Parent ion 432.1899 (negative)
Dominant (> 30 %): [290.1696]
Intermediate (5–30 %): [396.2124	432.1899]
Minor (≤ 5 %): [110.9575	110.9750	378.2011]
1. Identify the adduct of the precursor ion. [M+Cl]-
2. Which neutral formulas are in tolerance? C22H36ClNOS (-0.3 ppm), C19H34ClF2NO3 (+2.4 ppm), C23H31N3OS (+4.3 ppm); 27 CHNOPSFCl formulas within 5 ppm
3. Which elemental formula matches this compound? C23H31N3OS
4. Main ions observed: 396.2124 C23H30N3OS-, 378.2011 C23H28N3S-, 290.1696 C16H24N3S-
5. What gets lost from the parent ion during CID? ClH (hydrogen chloride) to 396.2124
6. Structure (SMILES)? CN(C)C1CCCCC1NC(=S)NC(c1ccccc1)C(O)c1ccccc1
7. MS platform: Orbitrap ID-X
8. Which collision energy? NCE 20
